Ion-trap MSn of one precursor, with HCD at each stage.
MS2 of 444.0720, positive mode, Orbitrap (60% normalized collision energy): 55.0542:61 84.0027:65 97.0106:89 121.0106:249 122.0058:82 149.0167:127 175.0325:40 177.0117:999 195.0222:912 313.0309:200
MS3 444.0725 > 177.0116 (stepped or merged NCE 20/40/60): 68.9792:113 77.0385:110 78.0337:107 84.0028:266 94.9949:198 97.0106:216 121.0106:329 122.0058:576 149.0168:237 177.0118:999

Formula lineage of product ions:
C17H22N3O5S3+ -(C9H17NO4S2)-> C8H5N2OS+
ADDUCT	[M+H]+
FORMULA	C17H21N3O5S3
SMILES	CN(C(=O)c1cc(-c2cccs2)n(C2CCS(=O)(=O)C2)n1)C1CCS(=O)(=O)C1
